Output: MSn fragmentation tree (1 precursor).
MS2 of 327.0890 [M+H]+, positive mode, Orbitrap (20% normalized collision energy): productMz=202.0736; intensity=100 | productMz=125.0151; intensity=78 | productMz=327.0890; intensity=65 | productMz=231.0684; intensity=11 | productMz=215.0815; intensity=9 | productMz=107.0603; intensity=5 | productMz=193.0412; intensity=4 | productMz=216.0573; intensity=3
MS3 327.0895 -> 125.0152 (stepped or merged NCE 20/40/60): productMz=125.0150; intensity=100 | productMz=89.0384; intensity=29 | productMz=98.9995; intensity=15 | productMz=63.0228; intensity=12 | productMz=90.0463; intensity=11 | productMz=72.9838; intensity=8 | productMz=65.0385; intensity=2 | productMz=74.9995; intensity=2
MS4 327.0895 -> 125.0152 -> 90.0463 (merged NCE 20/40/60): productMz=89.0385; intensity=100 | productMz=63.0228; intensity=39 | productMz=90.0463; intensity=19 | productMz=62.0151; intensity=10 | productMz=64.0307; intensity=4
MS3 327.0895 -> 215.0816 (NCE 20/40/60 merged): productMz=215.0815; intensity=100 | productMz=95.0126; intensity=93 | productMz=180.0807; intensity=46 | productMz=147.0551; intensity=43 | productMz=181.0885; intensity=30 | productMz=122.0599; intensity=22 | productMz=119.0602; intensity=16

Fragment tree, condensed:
C18H16ClN2O2+ -(C11H10N2O2)-> C7H6Cl+ -(Cl)-> C7H6+
C18H16ClN2O2+ -(C6H5Cl)-> C12H11N2O2+
So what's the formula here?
C18H15ClN2O2
Which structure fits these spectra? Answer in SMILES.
O=C(Nc1ccc(NCc2ccc(Cl)cc2)cc1)c1ccco1
